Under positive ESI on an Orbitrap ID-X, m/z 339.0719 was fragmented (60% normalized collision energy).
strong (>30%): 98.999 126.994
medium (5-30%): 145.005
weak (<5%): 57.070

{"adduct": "[M+H]+", "candidate_formulas": "C13H14ClF3N2O3 (+0.4 ppm), C17H11FN4OS (+2.6 ppm), C9H16ClN6O4P (-3.8 ppm); 53 CHNOPSFCl formulas within 5 ppm", "formula": "C13H14ClF3N2O3", "fragments": "145.005 C6H6ClO2+, 126.994 C6H4ClO+, 98.999 C5H4Cl+, 57.070 C4H9+", "diagnostic_ions": "57.070 = butyl cation", "smiles": "CCC(C)NC(=O)NC1(C(F)(F)F)Oc2ccc(Cl)cc2O1"}
